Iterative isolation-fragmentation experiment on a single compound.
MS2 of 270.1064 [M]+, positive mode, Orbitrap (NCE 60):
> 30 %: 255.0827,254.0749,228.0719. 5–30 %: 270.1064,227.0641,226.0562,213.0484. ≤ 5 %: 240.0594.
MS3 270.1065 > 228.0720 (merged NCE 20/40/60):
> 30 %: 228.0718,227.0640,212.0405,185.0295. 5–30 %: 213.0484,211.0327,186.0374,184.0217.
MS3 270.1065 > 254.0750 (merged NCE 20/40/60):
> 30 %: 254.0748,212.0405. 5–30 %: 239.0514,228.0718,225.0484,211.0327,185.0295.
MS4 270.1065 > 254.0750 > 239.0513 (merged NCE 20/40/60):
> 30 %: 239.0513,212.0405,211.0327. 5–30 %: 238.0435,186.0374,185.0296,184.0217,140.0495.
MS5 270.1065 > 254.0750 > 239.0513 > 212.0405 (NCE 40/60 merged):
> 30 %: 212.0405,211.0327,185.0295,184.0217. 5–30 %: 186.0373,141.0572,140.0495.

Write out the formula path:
C15H16N3S+ -(C2H4N)-> C13H12N2S+
C15H16N3S+ -(CH4)-> C14H12N3S+ -(CH3)-> C13H9N3S+ -(CHN)-> C12H8N2S+
- Predicted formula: C15H16N3S+
- Structural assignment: CNc1ccc2nc3ccc(=[N+](C)C)cc-3sc2c1
